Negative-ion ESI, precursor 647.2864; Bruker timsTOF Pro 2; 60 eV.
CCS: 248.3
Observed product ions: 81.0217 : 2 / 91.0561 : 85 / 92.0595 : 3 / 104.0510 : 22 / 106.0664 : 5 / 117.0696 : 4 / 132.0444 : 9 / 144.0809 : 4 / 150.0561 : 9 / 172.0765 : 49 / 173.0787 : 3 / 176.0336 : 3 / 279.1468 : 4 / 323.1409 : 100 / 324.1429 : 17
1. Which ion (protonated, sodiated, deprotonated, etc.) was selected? [2M-H]-
2. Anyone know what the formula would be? C19H20N2O3
3. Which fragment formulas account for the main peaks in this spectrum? 323.1409 C19H19N2O3-, 172.0765 C11H10NO-, 150.0561 C8H8NO2-, 104.0510 C7H6N-, 91.0561 C7H7-
4. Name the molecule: 4-{[({[(1S,2S)-2-phenylcyclopropyl]methyl}carbamoyl)amino]methyl}benzoic acid
5. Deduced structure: c1cccc(C2CC2CNC(=O)NCc2ccc(C(=O)O)cc2)c1
